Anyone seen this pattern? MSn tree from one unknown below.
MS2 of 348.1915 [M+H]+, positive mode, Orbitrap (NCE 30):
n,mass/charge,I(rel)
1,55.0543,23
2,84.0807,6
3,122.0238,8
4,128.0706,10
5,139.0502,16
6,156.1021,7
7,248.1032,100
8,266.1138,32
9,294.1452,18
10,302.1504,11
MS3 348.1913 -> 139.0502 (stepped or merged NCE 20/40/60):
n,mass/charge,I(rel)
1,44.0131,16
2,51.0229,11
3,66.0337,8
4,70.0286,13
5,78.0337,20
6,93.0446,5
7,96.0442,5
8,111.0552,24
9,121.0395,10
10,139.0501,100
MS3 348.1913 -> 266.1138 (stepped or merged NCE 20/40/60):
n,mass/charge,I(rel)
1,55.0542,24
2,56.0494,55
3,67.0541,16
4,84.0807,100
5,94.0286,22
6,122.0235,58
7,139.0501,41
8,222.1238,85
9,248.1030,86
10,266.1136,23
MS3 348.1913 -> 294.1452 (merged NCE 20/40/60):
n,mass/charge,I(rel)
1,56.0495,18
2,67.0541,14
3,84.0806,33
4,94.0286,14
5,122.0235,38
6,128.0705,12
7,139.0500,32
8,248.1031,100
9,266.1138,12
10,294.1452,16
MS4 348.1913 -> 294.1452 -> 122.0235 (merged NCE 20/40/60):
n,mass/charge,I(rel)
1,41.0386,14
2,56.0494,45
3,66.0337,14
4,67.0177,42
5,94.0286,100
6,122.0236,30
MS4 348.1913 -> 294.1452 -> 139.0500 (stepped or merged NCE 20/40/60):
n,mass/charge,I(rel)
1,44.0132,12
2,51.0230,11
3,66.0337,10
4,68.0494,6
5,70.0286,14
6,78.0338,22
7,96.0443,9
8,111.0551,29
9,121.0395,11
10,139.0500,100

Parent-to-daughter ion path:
C18H26N3O4+ -(C12H19NO2)-> C6H7N2O2+
C18H26N3O4+ -(C6H10)-> C12H16N3O4+
C18H26N3O4+ -(C4H6)-> C14H20N3O4+ -(C8H16N2O2)-> C6H4NO2+
C18H26N3O4+ -(C4H6)-> C14H20N3O4+ -(C8H13NO2)-> C6H7N2O2+
1. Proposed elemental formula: C18H25N3O4
2. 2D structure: CCOC(=O)N1CCC(NC(=O)c2ccnc(OCC3CC3)c2)CC1
